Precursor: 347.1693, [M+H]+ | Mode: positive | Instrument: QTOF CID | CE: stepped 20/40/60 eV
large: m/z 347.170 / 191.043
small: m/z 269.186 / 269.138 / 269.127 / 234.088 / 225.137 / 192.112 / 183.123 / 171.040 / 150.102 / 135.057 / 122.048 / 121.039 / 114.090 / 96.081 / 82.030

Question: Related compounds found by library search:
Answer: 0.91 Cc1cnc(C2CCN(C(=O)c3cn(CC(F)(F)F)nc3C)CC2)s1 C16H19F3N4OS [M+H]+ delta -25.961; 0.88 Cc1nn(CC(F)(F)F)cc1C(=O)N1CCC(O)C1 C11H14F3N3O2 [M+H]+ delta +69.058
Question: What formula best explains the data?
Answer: C15H21F3N4O2
Question: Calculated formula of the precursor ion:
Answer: C15H22F3N4O2+
Question: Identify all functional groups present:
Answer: amide; tertiary amine; piperidine; morpholine; pyrazole; trifluoromethyl
Question: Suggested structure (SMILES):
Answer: Cc1nn(CC(F)(F)F)cc1C(=O)N1CCOC2CCN(C)CC21
